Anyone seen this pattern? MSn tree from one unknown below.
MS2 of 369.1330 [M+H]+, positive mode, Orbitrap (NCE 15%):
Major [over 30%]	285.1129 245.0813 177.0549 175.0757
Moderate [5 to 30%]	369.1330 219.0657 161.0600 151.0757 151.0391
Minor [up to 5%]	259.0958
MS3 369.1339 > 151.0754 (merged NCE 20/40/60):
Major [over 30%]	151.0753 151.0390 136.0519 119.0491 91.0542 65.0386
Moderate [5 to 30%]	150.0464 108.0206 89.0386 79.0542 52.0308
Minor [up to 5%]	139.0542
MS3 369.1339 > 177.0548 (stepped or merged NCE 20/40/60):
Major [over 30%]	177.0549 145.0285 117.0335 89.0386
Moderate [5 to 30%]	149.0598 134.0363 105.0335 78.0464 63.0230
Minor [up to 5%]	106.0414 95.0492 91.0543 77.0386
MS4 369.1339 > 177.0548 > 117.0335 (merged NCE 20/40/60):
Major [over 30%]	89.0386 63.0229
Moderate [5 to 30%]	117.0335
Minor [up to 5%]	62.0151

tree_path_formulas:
C21H21O6+ -(C12H10O4)-> C9H11O2+
C21H21O6+ -(C11H12O3)-> C10H9O3+ -(C2H4O2)-> C8H5O+
Formula	C21H20O6
Class	Phenylpropanoids and polyketides > Diarylheptanoids > Linear diarylheptanoids
Name	curcumin
Smiles	COc1cc(C=CC(=O)CC(=O)C=Cc2ccc(O)c(OC)c2)ccc1O
